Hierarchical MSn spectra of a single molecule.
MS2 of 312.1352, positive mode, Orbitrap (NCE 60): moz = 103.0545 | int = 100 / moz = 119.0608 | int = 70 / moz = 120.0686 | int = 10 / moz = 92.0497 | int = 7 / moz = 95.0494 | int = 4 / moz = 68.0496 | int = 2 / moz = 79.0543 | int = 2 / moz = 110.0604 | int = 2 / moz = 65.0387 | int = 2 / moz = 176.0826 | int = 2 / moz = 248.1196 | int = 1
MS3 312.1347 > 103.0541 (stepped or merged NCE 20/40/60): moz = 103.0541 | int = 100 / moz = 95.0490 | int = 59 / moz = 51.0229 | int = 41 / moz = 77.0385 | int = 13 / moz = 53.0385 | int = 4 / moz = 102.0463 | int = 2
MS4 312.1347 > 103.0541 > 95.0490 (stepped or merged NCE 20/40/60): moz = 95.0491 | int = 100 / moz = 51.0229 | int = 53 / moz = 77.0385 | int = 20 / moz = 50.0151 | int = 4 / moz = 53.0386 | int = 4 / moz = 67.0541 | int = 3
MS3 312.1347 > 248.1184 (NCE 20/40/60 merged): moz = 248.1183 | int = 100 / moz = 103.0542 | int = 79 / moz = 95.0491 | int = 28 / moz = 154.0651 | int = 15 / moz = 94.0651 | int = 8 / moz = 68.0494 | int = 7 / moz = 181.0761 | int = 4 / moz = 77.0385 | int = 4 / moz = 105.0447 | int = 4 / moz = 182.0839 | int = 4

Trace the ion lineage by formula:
C17H18N3O3+ -(C9H11N3O3)-> C8H7+
C17H18N3O3+ -(CH4O3)-> C16H14N3+
{"adduct": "[M+H]+", "formula": "C17H17N3O3", "smiles": "O=C(NCC(C(=O)O)c1ccccc1)c1ccnc(C2CC2)n1"}
